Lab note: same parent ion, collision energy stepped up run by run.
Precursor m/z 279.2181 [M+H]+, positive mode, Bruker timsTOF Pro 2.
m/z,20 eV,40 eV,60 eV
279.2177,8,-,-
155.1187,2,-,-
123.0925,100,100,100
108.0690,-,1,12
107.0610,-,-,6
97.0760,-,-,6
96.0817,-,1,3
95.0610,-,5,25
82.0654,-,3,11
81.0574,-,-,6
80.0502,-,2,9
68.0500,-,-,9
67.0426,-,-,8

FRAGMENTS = 123.0925 C7H11N2+, 108.0690 C6H8N2+, 95.0610 C5H7N2+, 82.0654 C5H8N+
FORMULA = C15H26N4O
SMILES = CCc1nn(C)cc1CN1CCCC(CC(N)=O)CC1
